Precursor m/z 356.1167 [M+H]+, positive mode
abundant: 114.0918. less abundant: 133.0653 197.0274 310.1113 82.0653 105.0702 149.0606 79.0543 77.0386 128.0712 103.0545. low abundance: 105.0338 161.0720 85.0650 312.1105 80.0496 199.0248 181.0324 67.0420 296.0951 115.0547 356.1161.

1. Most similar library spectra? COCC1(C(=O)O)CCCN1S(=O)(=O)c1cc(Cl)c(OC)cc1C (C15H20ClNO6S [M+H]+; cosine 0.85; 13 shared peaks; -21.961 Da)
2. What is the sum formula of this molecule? C16H21NO6S
3. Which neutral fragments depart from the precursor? CH2O2 (formic acid (or H2O + CO)) to 310.1113
4. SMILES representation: COCC1(C(=O)O)CCCN1S(=O)(=O)c1ccc2c(c1)CCCO2
5. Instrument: Bruker timsTOF Pro 2
6. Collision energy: 20/40/60 eV combined
7. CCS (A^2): 174.3
